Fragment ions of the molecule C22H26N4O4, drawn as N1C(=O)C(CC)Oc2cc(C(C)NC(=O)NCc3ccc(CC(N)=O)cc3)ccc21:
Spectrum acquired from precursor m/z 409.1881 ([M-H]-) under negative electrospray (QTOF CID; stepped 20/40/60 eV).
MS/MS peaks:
409.1890 100 = C22H25N4O4-; 366.1842 30 = C21H24N3O3-; 219.1143 18 = C12H15N2O2-; 392.1634 13 = C22H22N3O4-; 202.0876 12 = C12H12NO2-; 134.0611 10 = C8H8NO-
262.1206 10 = C13H16N3O3-; 174.0923 8 = C11H12NO-; 144.0459 6 = C9H6NO-; 151.0874 6 = C8H11N2O-; 191.1189 5 = C11H15N2O-
Ion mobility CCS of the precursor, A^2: 194.7
